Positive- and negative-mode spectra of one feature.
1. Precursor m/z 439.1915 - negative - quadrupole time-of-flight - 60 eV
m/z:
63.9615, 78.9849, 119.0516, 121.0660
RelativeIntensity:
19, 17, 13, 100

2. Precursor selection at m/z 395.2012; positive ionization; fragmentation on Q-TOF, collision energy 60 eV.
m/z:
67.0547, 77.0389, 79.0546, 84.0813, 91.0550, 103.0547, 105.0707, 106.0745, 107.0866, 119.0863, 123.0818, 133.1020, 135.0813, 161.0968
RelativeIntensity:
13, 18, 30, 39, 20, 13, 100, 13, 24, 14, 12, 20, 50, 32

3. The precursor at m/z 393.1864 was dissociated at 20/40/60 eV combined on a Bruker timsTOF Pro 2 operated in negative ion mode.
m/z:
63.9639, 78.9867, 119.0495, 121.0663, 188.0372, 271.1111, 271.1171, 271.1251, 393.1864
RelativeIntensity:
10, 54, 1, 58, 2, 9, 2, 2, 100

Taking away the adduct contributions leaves 394.1933 from 439.1915 as [M+HCOO]-, 394.1939 from 395.2012 as [M+H]+, 394.1937 from 393.1864 as [M-H]-.
{"formula": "C20H30N2O4S", "fragments": "from the [M+H]+ precursor, 161.0968 C11H13O+; 135.0813 C9H11O+; 105.0707 C8H9+; 84.0813 C5H10N+; 79.0546 C6H7+", "smiles": "Cc1ccc(OC2CCN(C(=O)NCC3(CS(C)(=O)=O)CC3)CC2)cc1C"}
